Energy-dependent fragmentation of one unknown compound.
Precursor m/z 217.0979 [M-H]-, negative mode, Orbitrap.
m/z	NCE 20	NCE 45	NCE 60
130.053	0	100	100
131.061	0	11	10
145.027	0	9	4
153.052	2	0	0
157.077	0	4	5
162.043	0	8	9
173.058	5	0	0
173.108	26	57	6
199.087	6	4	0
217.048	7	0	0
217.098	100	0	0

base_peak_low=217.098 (C12H13N2O2-); base_peak_high=130.053 (C8H6N2-)
{"fragments": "173.108 C11H13N2-; 131.061 C8H7N2-; 130.053 C8H6N2-", "formula": "C12H14N2O2", "smiles": "c1ccc2nc(CC(C)(C)C(=O)O)[nH]c2c1", "name": "3-(1H-1,3-benzodiazol-2-yl)-2,2-dimethylpropanoic acid"}
